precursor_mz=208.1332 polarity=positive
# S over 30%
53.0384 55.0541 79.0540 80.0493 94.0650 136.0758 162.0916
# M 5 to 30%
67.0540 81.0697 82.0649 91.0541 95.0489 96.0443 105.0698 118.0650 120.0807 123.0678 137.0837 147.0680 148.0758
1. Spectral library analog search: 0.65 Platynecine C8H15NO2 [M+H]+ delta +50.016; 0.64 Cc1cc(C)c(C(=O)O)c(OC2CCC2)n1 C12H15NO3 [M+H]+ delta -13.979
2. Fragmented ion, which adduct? [M+H]+
3. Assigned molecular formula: C12H17NO2
4. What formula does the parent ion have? C12H18NO2+
5. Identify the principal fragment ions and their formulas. 162.0916 C10H12NO+, 136.0758 C8H10NO+, 123.0678 C7H9NO+, 94.0650 C6H8N+, 81.0697 C6H9+, 80.0493 C5H6N+, 55.0541 C4H7+, 53.0384 C4H5+
6. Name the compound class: Organoheterocyclic compounds > Pyridines and derivatives > Hydropyridines
7. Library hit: Ciclopirox
8. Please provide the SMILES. Cc1cc(C2CCCCC2)n(O)c(=O)c1
9. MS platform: Orbitrap ID-X
10. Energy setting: NCE 60%
